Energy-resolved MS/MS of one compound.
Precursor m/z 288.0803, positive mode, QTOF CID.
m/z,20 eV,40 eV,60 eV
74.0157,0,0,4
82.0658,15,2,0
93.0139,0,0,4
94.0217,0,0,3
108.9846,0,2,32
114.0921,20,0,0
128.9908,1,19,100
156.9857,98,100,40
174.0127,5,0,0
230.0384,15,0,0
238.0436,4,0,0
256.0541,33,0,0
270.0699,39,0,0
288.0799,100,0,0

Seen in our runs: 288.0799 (C13H16ClFNO3+) tops the low-energy scan, 128.9908 (C6H3ClF+) tops the high-energy scan.
ADDUCT	[M+H]+
FRAGMENTS	270.0699 C13H14ClFNO2+; 256.0541 C12H12ClFNO2+; 230.0384 C10H10ClFNO2+; 156.9857 C7H3ClFO+; 128.9908 C6H3ClF+; 114.0921 C6H12NO+; 82.0658 C5H8N+
FORMULA	C13H15ClFNO3
SMILES	COC1CC(CO)N(C(=O)c2cc(Cl)ccc2F)C1
